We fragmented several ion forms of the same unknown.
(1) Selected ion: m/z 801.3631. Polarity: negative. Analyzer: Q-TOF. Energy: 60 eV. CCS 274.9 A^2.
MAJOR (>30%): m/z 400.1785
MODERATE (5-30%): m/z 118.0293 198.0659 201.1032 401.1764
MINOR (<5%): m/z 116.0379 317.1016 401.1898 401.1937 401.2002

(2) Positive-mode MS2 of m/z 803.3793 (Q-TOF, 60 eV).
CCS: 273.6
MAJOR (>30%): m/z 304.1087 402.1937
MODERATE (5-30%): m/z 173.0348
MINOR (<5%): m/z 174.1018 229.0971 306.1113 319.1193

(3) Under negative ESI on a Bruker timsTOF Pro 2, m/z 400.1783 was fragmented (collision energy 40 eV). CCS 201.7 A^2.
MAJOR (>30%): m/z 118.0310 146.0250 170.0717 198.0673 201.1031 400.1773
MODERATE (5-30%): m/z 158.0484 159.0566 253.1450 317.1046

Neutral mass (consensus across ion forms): 401.1852 from 801.3631 as [2M-H]-; 401.1860 from 803.3793 as [2M+H]+; 401.1856 from 400.1783 as [M-H]-
Question: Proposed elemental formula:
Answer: C23H23N5O2
Question: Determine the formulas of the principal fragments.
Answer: from the [M-H]- precursor, 201.1031 C12H13N2O-, 198.0673 C11H8N3O-, 170.0717 C10H8N3-, 118.0310 C7H4NO-
Question: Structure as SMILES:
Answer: Cn1ccnc1-c1cccc(NC(=O)c2ccccc2-c2nc(C(C)(C)C)no2)c1
Question: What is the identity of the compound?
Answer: 2-(3-tert-butyl-1,2,4-oxadiazol-5-yl)-N-[3-(1-methyl-1H-imidazol-2-yl)phenyl]benzamide
